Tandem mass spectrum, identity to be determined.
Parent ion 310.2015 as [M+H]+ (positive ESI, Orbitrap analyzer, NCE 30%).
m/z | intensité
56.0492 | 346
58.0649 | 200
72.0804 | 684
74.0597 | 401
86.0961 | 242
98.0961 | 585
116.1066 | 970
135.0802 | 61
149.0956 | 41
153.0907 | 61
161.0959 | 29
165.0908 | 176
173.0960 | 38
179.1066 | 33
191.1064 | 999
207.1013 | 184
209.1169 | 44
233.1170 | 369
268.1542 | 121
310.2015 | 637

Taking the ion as [M+H]+, the neutral mass is 310.2015 - 1.0073 = 309.1942 Da.
There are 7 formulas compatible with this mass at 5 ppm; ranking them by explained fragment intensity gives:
C17H27NO4 +0.7 ppm, 93%
C11H28N5O3P +4.0 ppm, 91%
C15H29F2NOS +1.4 ppm, 74%
Result: C17H27NO4 (+0.7 ppm, RDBE 5). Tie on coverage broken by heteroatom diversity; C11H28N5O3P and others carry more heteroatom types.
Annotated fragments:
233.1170 C14H17O3+, loss of C3H11NO
191.1064 C12H15O2+, loss of C5H13NO2
116.1066 C6H14NO+, loss of C11H14O3
98.0961 C6H12N+, loss of C11H16O4
86.0961 C5H12N+, loss of C12H16O4
74.0597 C3H8NO+, loss of C14H20O3
72.0804 C4H10N+, loss of C13H18O4
58.0649 C3H8N+, loss of C14H20O4
56.0492 C3H6N+, loss of C14H22O4
Assign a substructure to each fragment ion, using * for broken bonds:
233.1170 *CC(*)COc1cc(C)c(OC(C)=O)c(C)c1C
191.1064 *CC(O)COc1cc(C)c(*)c(C)c1C
116.1066 *CC(O)CNC(C)C
98.0961 *CC(*)CNC(C)C
What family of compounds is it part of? Phenol esters
Taken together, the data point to Metipranolol (C17H27NO4; CC(=O)Oc1c(C)cc(OCC(O)CNC(C)C)c(C)c1C).
